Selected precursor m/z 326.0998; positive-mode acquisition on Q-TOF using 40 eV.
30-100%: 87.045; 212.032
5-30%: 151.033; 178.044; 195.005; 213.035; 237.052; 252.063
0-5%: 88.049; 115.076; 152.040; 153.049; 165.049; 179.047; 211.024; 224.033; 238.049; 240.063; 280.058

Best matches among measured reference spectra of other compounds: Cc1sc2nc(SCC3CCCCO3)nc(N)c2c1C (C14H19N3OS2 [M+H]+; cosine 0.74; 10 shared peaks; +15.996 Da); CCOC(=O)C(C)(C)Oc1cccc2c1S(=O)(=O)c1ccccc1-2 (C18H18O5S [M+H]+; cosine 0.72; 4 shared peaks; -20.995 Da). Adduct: [M+H]+. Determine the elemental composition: C14H19N3O2S2. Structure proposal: CCOC(=O)CCCSc1nc(N)c2c(C)c(C)sc2n1.
